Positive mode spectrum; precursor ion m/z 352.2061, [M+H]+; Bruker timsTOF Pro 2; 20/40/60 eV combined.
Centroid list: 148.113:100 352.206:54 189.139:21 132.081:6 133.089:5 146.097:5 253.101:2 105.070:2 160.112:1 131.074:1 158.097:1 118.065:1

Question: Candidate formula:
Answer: C18H29N3O2S
Question: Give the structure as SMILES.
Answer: Cc1ccc(N2CCN(S(=O)(=O)N3CCC(C)CC3)CC2)c(C)c1
